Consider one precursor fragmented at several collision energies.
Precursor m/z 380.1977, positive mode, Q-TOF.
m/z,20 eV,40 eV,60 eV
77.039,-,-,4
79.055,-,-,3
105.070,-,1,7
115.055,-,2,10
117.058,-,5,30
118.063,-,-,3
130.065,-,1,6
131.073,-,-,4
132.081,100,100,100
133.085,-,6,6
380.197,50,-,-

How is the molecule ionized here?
[M+H]+
Which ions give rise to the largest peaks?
132.081 C9H10N+, 117.058 C8H7N+
Which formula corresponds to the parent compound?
C22H25N3O3
Which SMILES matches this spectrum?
COc1cccc(C(=O)N2CCN(C(=O)CN3CCc4ccccc43)CC2)c1
